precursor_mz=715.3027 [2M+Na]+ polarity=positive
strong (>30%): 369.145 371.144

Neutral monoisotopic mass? 346.1560
Identify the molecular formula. C18H23ClN4O
Assigned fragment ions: 369.145 C18H23ClN4NaO+
Which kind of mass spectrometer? Bruker timsTOF Pro 2
CE: stepped 20/40/60 eV
Collision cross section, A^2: 256.4
